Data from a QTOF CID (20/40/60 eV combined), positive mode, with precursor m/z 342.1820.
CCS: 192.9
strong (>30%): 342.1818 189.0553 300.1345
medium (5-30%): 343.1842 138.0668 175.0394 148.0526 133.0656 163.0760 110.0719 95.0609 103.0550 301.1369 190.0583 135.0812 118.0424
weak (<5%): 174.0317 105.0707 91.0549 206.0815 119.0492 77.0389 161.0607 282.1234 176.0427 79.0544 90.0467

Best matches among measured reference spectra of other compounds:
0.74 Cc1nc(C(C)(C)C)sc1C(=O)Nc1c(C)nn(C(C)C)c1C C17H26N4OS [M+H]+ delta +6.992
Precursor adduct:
[M+H]+
Formula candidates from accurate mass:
C19H23N3O3 (+2.3 ppm), C14H23F4N3O2 (+6.1 ppm), C12H28FN5OS2 (+8.2 ppm), C13H28ClN3O5 (+8.7 ppm), C24H23NO (-9.5 ppm); 41 CHNOPSFCl formulas within 10 ppm
Provide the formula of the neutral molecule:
C19H23N3O3
Q: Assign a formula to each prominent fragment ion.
300.1345 C16H18N3O3+; 189.0553 C11H9O3+; 138.0668 C6H8N3O+
What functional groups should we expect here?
amide; methoxy; benzene ring; furan; pyrazole
Assigned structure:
c12cccc(OC)c1oc(C(=O)Nc1c(C)nn(C(C)C)c1C)c2C
